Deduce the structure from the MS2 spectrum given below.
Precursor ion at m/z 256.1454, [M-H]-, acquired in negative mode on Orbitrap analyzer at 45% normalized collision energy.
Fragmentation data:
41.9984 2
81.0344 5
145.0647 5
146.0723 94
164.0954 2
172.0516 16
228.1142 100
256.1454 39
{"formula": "C15H19N3O", "smiles": "Cc1cccn2c(NC(=O)C(C)C3CCC3)cnc12"}
